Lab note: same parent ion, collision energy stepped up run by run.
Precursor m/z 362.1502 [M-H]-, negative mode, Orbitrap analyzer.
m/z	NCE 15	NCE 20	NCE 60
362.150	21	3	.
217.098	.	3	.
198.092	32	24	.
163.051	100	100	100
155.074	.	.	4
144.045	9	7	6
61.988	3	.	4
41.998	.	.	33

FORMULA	C21H21N3O3
CLASS	Organoheterocyclic compounds > Piperazinoazepines
NAME	Austamide
SMILES	CC1(C)C=CN2C(=O)C3=CCCN3C(=O)C2CC12Nc1ccccc1C2=O
REPORTED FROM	Aspergillus ustus
